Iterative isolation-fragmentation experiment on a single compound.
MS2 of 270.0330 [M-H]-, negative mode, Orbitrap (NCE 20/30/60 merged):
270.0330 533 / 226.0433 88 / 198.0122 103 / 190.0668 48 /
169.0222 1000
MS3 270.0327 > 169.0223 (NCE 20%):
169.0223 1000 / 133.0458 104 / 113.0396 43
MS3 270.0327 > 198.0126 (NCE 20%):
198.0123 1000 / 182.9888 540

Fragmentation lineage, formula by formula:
C12H10ClFNO3- -(C3H3NO3)-> C9H7ClF-
C12H10ClFNO3- -(C3H4O2)-> C9H6ClFNO-
formula	C12H11ClFNO3
smiles	CN1C(=O)CC(C(=O)O)C1c1ccc(Cl)c(F)c1
